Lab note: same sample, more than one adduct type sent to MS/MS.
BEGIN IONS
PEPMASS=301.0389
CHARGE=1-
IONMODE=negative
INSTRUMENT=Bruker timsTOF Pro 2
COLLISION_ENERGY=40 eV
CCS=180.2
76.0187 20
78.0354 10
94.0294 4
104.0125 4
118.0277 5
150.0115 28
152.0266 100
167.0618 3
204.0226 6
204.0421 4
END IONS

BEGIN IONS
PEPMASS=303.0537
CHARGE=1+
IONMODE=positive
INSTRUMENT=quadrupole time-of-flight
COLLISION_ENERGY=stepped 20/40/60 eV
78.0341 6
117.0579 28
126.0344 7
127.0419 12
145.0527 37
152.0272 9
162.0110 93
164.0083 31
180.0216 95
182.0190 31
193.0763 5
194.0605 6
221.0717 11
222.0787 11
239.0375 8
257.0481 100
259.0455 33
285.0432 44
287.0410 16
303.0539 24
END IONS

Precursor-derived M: 302.0462 from 301.0389 as [M-H]-, 302.0464 from 303.0537 as [M+H]+.
- What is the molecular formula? C15H11ClN2O3
- Peak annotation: from the [M-H]- precursor, 152.0266 C8H7ClN-, 150.0115 C8H5ClN-, 94.0294 C5H4NO-, 78.0354 C5H4N-, 76.0187 C5H2N-
- Resolved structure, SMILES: O=C(O)c1ccc(C(=O)N2CCc3ccc(Cl)cc32)cn1
